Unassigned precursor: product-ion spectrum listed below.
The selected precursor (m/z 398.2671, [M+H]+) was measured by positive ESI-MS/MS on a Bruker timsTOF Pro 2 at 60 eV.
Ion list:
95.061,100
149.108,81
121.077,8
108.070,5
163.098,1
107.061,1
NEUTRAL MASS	397.2590
PRECURSOR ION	C21H32N7O+
FRAGMENTS	149.108 C9H13N2+; 121.077 C7H9N2+; 108.070 C6H8N2+; 95.061 C5H7N2+
FORMULA	C21H31N7O
RDBE	10
GROUPS	amide; secondary amine; aniline nitrogen; pyrrolidine; pyrazole; pyrimidine
SMILES	C1CCC1n1ncc(CNC2CCN(c3nc(C(=O)NC)nc(C)c3C)C2)c1C
